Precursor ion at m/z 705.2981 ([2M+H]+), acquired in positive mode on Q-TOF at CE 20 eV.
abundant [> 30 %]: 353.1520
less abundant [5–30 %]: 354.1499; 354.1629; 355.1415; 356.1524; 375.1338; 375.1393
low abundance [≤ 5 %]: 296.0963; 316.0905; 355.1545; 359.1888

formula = C17H24N2O4S
rdbe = 7
groups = carboxylic acid, tertiary amine, sulfonamide, benzene ring
smiles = O=C(O)CC1(CN2CCCN(S(=O)(=O)c3ccccc3)CC2)CC1
name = 2-(1-{[4-(benzenesulfonyl)-1,4-diazepan-1-yl]methyl}cyclopropyl)acetic acid
